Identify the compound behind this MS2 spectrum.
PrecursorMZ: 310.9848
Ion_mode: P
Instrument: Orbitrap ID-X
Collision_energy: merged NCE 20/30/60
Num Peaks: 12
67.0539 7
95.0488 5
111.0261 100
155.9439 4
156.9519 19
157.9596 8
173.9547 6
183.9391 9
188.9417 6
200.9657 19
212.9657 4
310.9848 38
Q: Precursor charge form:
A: [M+H]+
Q: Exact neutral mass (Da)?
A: 309.9775
Q: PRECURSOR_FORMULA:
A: C12H12BrN2OS+
Q: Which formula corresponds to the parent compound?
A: C12H11BrN2OS
Q: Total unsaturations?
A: 8
Q: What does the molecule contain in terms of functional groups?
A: amide, pyridine, thiophene, aryl bromide
Q: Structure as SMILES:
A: O=C(NCCc1cccs1)c1cncc(Br)c1
